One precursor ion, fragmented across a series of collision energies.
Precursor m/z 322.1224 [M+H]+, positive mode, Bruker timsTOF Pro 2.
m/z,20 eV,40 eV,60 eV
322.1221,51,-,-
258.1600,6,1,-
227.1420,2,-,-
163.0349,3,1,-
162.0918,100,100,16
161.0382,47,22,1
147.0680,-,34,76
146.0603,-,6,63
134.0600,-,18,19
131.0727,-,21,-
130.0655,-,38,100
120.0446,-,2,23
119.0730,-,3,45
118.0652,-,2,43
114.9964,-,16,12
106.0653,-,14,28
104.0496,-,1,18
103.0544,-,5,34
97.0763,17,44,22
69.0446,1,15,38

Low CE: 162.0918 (C10H12NO+) most intense. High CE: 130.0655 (C9H8N+) most intense.
1. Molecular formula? C15H19N3O3S
2. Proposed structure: CCn1cncc1S(=O)(=O)N1CCCc2cccc(OC)c21
3. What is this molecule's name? 1-[(1-ethyl-1H-imidazol-5-yl)sulfonyl]-8-methoxy-1,2,3,4-tetrahydroquinoline
